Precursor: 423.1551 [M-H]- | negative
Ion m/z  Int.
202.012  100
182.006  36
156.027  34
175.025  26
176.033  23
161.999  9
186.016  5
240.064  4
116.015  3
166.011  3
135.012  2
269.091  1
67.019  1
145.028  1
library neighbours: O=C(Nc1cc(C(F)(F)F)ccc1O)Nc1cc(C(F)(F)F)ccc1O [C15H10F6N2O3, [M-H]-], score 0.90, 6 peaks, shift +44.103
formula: C21H23F3N2O4
fragments: 240.064 C12H9F3NO-; 202.012 C8H3F3NO2-; 182.006 C8H2F2NO2-; 176.033 C7H5F3NO-; 166.011 C8H2F2NO-; 156.027 C7H4F2NO-; 116.015 C7H2NO-
smiles: CCCOc1ccc(C(F)(F)F)cc1NC(=O)C1CCN(C(=O)c2ccco2)CC1
instrument: Bruker timsTOF Pro 2
collision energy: 60 eV
ccs: 203.1
